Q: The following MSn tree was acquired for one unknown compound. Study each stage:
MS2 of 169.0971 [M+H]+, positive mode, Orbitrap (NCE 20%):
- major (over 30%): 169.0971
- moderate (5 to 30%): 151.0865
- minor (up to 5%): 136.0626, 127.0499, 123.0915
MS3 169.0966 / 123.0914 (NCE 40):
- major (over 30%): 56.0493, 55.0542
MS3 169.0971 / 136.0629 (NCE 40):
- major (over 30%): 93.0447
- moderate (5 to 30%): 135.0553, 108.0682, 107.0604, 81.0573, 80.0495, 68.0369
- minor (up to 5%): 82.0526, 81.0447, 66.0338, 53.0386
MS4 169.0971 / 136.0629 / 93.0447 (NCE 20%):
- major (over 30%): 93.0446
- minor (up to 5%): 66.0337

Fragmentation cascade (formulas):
C8H13N2O2+, minus CH2O2 gives C7H11N2+
C8H13N2O2+, minus CH5O gives C7H8N2O+, minus C2H3O gives C5H5N2+
Which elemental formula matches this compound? C8H12N2O2. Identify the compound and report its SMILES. CC(C)(C)c1[nH]cnc1C(=O)O.
